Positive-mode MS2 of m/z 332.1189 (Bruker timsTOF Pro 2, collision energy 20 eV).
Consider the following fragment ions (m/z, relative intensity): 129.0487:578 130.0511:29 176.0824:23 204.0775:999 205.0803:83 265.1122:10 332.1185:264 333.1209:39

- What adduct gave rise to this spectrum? [M+H]+
- Molecule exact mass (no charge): 331.1103
- Possible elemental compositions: C13H24Cl2FNO3 (-0.3 ppm), C14H19ClF5N (-3.0 ppm), C15H17N5O2S (+4.0 ppm), C12H13N9O3 (-7.6 ppm); 59 CHNOPSFCl formulas within 10 ppm
- What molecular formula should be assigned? C15H17N5O2S
- Precursor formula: C15H18N5O2S+
- Key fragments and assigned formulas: 204.0775 C10H10N3O2+; 129.0487 C5H9N2S+
- Which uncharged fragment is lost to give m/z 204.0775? C5H8N2S
- Resolved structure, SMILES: CCc1csc(NC(=O)Cc2c(C)nc3cc(=O)[nH]n3c2C)n1
